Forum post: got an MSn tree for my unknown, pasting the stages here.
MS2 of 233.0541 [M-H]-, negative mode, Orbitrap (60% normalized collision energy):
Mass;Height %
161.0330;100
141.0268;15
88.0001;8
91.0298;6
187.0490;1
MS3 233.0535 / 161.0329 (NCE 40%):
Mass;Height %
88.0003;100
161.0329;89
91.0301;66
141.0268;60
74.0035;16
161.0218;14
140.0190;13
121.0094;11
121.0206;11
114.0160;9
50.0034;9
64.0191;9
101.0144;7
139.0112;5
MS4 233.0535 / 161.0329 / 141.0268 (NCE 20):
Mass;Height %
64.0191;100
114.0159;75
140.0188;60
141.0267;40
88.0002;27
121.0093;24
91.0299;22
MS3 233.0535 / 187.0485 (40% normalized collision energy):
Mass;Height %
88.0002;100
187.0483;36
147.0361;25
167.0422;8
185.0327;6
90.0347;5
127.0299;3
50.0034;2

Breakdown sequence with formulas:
C9H8F3N2O2-, minus C3H4O2 gives C6H4F3N2-, minus FH gives C6H3F2N2-
C9H8F3N2O2-, minus CH2O2 gives C8H6F3N2-
1. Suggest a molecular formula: C9H9F3N2O2
2. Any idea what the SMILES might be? O=C(O)C1CCCn2cc(C(F)(F)F)nc21
